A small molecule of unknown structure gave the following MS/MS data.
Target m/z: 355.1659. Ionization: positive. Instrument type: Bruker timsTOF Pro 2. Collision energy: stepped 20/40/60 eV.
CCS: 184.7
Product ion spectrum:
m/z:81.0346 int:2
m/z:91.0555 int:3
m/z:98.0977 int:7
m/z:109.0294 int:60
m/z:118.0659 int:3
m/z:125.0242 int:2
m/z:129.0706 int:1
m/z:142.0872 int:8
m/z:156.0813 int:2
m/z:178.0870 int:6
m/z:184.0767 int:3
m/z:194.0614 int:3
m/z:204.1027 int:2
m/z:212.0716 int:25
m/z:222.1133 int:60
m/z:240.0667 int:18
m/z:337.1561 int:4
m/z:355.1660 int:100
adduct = [M+H]+
formula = C20H22N2O4
smiles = c1(CN2C(=O)Cc3ccccc32)ccoc1C(=O)N1CCC(C(C)O)C1
